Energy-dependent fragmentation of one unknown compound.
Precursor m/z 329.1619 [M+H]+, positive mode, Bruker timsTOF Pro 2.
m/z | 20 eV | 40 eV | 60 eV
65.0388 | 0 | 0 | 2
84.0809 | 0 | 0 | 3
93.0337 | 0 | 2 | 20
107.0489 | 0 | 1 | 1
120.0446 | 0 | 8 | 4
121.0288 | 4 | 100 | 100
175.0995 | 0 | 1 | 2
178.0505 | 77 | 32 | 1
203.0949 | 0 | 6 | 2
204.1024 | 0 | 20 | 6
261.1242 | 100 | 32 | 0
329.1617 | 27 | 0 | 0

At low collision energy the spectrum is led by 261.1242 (C14H17N2O3+); at high energy, 121.0288 (C7H5O2+) takes over.
1. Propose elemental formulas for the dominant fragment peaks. 261.1242 C14H17N2O3+, 204.1024 C12H14NO2+, 178.0505 C9H8NO3+, 121.0288 C7H5O2+, 93.0337 C6H5O+
2. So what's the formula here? C17H20N4O3
3. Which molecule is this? 2-(4-{2-[(1H-pyrazol-1-yl)methyl]pyrrolidine-1-carbonyl}phenoxy)acetamide
4. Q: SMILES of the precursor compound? NC(=O)COc1ccc(C(=O)N2CCCC2Cn2cccn2)cc1
